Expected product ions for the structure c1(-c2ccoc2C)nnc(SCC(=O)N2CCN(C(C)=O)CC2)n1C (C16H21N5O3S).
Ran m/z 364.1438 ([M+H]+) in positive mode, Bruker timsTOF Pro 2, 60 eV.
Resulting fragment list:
77.0391 8
79.0541 3
80.0495 3
85.0768 7
93.0455 4
96.0449 4
99.0922 7
106.0295 6
107.0370 28
107.0494 12
108.0446 15
109.0290 100
112.0765 3
122.0605 62
135.0560 11
159.0599 3
163.0508 7
164.0824 9
166.0440 2
194.0387 11
CCS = 177.5
